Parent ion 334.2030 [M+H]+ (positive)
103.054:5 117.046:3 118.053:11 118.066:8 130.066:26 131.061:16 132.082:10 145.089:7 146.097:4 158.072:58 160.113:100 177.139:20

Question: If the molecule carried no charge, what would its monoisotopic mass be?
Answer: 333.1953
Question: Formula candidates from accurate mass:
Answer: C17H32FNS2 (-0.9 ppm), C20H23N5 (+1.1 ppm), C16H28FNO5 (+1.7 ppm); 23 CHNOPSFCl formulas within 10 ppm
Question: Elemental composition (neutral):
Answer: C20H23N5
Question: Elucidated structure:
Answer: CN1CC(CNCc2c[nH]nc2-c2cccnc2)Cc2ccccc21
Question: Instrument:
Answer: Bruker timsTOF Pro 2
Question: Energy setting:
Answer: 40 eV
Question: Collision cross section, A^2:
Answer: 176.5
